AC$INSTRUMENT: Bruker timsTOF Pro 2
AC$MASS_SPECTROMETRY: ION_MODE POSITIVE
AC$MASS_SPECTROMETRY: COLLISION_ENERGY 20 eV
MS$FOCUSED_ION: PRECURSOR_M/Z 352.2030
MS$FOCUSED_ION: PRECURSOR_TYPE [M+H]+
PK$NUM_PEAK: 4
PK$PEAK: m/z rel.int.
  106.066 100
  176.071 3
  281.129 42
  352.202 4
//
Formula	C21H25N3O2
Fragments	281.129 C17H17N2O2+; 176.071 C10H10NO2+; 106.066 C7H8N+
Smiles	O=C(Cc1ccccc1)NCC(=O)Nc1ccc(CN2CCCC2)cc1
